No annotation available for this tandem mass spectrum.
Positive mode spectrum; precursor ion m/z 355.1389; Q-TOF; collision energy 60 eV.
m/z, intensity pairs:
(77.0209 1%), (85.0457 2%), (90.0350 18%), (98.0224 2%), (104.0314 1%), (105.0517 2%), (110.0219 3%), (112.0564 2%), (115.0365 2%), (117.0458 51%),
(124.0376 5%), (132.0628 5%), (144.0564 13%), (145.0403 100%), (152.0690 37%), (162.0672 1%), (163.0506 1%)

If [M+H]+ is correct, the neutral compound is 355.1389 - 1.0073 = 354.1316 Da.
Accurate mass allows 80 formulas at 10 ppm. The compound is C16H17F3N4O2 (+3.6 ppm, 9 rings plus double bonds).
Assigned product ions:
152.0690 C6H9F3N+, loss of C10H9N3O2
132.0628 C6H8F2N+, loss of C10H10FN3O2
124.0376 C4H5F3N+, loss of C12H13N3O2
Top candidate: N-[1-acetyl-6-(trifluoromethyl)piperidin-3-yl]imidazo[1,2-a]pyridine-2-carboxamide, C16H17F3N4O2, SMILES CC(=O)N1CC(NC(=O)c2cn3ccccc3n2)CCC1C(F)(F)F
